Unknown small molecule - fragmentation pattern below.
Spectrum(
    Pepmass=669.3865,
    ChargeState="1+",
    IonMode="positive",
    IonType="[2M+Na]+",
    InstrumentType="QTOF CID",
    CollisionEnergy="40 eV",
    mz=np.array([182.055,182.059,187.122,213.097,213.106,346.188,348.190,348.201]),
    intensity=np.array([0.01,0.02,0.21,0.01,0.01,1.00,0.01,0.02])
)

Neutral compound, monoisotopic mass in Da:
323.1998
Formula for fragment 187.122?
C10H16N2Na+
Chemical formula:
C20H25N3O
Degrees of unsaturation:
10
Which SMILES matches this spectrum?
Cc1cccnc1C(NC(=O)NC1Cc2ccccc2C1)C(C)C
